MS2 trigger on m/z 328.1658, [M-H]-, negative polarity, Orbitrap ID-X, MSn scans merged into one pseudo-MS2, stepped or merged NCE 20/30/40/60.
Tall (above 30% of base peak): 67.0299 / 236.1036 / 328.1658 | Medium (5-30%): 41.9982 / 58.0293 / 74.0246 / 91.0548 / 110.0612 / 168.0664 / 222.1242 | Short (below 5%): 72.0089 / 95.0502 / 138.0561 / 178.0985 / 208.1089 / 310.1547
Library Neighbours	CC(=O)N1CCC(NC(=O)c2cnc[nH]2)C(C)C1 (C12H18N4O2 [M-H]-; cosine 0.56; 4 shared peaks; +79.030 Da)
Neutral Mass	329.1739
Candidate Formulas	C16H25F2N3S (-2.0 ppm), C18H23N3O3 (-2.6 ppm), C11H28FN5OS2 (+3.5 ppm), C11H28N3O6P (+4.6 ppm); 17 CHNOPSFCl formulas within 5 ppm
Formula	C18H23N3O3
Precursor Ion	C18H22N3O3-
Fragments	236.1036 C11H14N3O3-, 222.1242 C11H16N3O2-, 168.0664 C8H10NO3-, 110.0612 C6H8NO-, 91.0548 C7H7-, 67.0299 C3H3N2-, 58.0293 C2H4NO-, 41.9982 CNO-
Neutral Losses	C7H8 (toluene) to 236.1036
Groups	amide, alcohol, benzene ring, imidazole
Smiles	C1C(Cn2ccnc2)CC(O)C1NC(=O)COCc1ccccc1
